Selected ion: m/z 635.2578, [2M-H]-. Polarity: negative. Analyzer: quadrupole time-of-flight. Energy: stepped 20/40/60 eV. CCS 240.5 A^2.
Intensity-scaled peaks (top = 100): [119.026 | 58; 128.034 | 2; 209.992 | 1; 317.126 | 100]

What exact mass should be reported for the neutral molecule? 318.1328. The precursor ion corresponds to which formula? C30H35N8O8-. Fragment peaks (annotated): 119.026 C6H3N2O-. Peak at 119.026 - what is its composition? C6H3N2O-. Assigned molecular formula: C15H18N4O4. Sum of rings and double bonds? 9. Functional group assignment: carboxylic acid; nitrile; urea; pyridine; pyrrolidine. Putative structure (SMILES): c1cc(C#N)cnc1OC1CCN(C(=O)NCCCC(=O)O)C1.
